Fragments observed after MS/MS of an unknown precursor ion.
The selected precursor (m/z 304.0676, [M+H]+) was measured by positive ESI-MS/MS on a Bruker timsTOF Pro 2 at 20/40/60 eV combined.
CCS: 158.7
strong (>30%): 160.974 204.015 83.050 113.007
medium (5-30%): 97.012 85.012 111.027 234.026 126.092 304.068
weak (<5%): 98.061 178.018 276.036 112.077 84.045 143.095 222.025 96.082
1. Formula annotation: C12H17NO4S2
2. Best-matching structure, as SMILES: Cc1csc(S(=O)(=O)N2CCOCC23CCOC3)c1
